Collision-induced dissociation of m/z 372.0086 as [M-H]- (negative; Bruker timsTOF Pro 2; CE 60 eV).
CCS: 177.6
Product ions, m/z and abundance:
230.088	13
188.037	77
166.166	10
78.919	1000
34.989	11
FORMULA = C14H16BrNO6
PRECURSOR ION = C14H15BrNO6-
FRAGMENTS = 78.919 Br-
GROUPS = carboxylic acid, amide, methoxy, benzene ring, morpholine, aryl bromide
SMILES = COc1cc(C(=O)N2CCOC(C(=O)O)C2)cc(OC)c1Br
